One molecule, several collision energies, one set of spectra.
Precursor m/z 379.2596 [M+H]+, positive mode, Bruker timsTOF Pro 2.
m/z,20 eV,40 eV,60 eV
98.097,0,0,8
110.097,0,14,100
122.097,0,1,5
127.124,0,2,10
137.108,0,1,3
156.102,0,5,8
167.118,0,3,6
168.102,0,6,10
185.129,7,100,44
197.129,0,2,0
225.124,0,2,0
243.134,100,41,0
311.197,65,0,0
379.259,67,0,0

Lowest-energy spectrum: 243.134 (C11H19N2O4+) on top. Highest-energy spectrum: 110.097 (C7H12N+) on top.
- Assigned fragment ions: 311.197 C16H27N2O4+, 243.134 C11H19N2O4+, 185.129 C9H17N2O2+, 110.097 C7H12N+
- What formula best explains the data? C21H34N2O4
- Give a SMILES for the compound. O=C(COC1CCCC1)N1CC2CCCN(C(=O)COC3CCCC3)C2C1
